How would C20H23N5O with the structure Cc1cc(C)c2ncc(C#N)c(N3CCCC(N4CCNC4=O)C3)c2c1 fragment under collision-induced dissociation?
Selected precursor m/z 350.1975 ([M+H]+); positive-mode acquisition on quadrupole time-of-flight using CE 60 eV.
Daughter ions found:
```
  99.055: 31.1 [C4H7N2O+]
  194.072: 52.6 [C12H8N3+]
  195.079: 100.0
  196.089: 30.8
  198.103: 36.7 [C12H12N3+]
  208.089: 23.7
  210.103: 44.6 [C13H12N3+]
  221.097: 25.7
  236.118: 44.9 [C15H14N3+]
  248.119: 60.7 [C16H14N3+]
  249.125: 35.6
```
Collision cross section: 182.4
